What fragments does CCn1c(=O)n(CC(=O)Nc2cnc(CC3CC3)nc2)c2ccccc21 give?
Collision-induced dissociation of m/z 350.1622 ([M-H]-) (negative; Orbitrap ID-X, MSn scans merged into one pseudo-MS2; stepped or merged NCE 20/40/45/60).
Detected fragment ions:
{"mz": [133.041, 148.088, 117.046, 161.072, 132.033, 41.998, 350.162, 107.049, 173.072, 41.014, 174.067, 131.062], "h": [100, 32, 31, 27, 15, 12, 10, 10, 6, 3, 3, 2], "assignment": ["C7H5N2O-", "C8H10N3-", "C7H5N2-", "C9H9N2O-", "C7H4N2O-", "CNO-", "C19H20N5O2-", "C5H5N3-", "C10H9N2O-", "", "C9H8N3O-", "C8H7N2-"]}
